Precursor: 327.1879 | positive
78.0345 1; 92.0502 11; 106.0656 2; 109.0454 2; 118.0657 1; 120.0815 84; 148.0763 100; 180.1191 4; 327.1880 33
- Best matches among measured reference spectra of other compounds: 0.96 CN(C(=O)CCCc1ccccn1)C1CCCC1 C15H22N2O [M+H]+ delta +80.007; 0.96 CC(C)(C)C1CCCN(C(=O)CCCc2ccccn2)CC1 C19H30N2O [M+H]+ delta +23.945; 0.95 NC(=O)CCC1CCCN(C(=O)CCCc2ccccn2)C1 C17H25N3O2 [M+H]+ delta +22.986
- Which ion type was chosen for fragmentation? [M+H]+
- neutral_monoisotopic_mass: 326.1794
- Suggest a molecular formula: C20H23FN2O
- Can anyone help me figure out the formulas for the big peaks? 180.1191 C11H15FN+, 148.0763 C9H10NO+
- What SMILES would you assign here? O=C(CCCc1ccccn1)N1CCCC1Cc1cccc(F)c1
- Instrument: Bruker timsTOF Pro 2
- Which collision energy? stepped 20/40/60 eV
- Collision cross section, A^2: 170.2
